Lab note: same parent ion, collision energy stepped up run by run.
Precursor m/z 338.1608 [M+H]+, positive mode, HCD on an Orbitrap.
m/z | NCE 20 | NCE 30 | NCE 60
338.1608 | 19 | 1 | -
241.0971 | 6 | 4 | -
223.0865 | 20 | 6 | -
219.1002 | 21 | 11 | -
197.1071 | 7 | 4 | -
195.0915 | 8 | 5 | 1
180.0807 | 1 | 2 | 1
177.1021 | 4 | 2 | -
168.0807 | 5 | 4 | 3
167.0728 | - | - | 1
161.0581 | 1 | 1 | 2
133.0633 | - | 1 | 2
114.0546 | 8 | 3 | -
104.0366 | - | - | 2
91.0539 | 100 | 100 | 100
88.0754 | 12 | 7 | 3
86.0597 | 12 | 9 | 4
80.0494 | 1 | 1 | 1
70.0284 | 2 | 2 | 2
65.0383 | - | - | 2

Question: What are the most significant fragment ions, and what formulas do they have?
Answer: 91.0539 C7H7+, 88.0754 C4H10NO+, 86.0597 C4H8NO+
Question: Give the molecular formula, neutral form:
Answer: C18H19N5O2
Question: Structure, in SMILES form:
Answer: O=C(c1nnn(Cc2ccccc2)c1-n1cccc1)N1CCOCC1
